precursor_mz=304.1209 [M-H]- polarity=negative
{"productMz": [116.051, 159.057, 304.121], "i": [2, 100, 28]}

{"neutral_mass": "305.1277", "candidate_formulas": "C17H15N5O (+1.7 ppm), C13H20FNO6 (+2.3 ppm), C9H19N7O3S (+3.8 ppm), C14H25ClNO2P (-9.7 ppm); 30 CHNOPSFCl formulas within 10 ppm", "formula": "C17H15N5O", "fragments": "159.057 C9H7N2O-", "rdbe": "13", "groups": "amide; benzene ring; pyridine; indole", "smiles": "c1ccn2c(CCNC(=O)c3cc4ccccc4[nH]3)nnc2c1", "name": "N-(2-{[1,2,4]triazolo[4,3-a]pyridin-3-yl}ethyl)-1H-indole-2-carboxamide", "instrument": "Bruker timsTOF Pro 2", "collision_energy": "20 eV", "ccs": "169.6"}
